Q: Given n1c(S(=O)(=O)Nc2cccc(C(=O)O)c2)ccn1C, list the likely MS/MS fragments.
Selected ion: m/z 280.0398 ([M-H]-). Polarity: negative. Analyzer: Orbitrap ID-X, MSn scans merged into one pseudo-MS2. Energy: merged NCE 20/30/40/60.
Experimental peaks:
65.0396 3
81.0454 4
91.0426 6
92.0505 100
156.0119 7
280.0391 33
